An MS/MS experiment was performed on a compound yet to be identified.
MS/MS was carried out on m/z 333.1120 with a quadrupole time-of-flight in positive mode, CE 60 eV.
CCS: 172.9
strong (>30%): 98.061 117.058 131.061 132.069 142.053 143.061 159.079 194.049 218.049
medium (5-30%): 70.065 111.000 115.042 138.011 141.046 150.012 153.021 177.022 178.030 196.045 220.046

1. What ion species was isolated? [M+H]+
2. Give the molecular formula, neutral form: C16H17ClN4O2
3. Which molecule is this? N-[1-(2-chlorophenyl)-1H-pyrazol-3-yl]-2-(6-oxopiperidin-2-yl)acetamide
4. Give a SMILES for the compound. O=C(CC1CCCC(=O)N1)Nc1ccn(-c2ccccc2Cl)n1
